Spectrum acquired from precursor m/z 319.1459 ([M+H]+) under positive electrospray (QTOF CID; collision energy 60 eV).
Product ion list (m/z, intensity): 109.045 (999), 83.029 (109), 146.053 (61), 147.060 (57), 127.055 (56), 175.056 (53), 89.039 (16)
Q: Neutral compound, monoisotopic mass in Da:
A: 318.1380
Q: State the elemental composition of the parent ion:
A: C17H20FN2O3+
Q: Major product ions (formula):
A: 109.045 C7H6F+
Q: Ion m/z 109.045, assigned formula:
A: C7H6F+
Q: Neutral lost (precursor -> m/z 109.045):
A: C10H14N2O3
Q: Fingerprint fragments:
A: 109.045 = fluorobenzyl
Q: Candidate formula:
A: C17H19FN2O3
Q: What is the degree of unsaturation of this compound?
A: 9
Q: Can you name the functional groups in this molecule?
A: amide; tertiary amine; benzene ring; morpholine; furan; aryl fluoride
Q: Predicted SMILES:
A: O=C(NCc1ccc(F)cc1)c1occc1CN1CCOCC1
